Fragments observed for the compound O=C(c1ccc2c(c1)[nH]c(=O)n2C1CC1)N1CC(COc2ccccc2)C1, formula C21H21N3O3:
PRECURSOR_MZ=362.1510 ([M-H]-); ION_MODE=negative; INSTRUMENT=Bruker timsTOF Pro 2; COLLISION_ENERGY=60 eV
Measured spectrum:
93.035 | 21; 131.025 | 42; 144.033 | 100; 172.064 | 88; 187.038 | 20; 200.046 | 24; 227.070 | 18; 240.079 | 24
Ion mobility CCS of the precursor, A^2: 203.1
